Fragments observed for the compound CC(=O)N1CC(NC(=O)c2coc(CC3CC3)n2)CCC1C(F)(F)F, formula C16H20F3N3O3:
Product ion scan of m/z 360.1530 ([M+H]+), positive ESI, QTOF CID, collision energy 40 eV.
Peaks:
98.0222,2.8 [C2H3F3N+]; 132.0625,5.2 [C6H8F2N+]; 150.0559,25.9; 152.0691,100.0 [C6H9F3N+]; 167.0827,11.0
301.1157,2.2 [C14H16F3N2O2+]; 318.1420,5.6 [C14H19F3N3O2+]
Ion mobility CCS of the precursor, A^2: 180.9
